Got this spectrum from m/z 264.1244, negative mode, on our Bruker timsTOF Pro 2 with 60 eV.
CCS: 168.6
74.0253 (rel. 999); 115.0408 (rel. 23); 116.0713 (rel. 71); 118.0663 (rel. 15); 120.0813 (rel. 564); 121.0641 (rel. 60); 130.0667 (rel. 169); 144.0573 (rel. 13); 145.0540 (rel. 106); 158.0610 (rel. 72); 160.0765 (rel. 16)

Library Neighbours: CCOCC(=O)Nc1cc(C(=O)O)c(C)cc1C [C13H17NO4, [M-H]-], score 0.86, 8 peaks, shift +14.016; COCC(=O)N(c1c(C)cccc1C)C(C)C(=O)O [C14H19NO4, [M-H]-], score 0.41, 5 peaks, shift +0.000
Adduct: [M-H]-
Neutral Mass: 265.1314
Formula: C14H19NO4
Groups: carboxylic acid; amide; benzene ring
Smiles: Cc1cc(C)c(C(=O)O)cc1NC(=O)COC(C)C
Name: 2,4-dimethyl-5-[2-(propan-2-yloxy)acetamido]benzoic acid
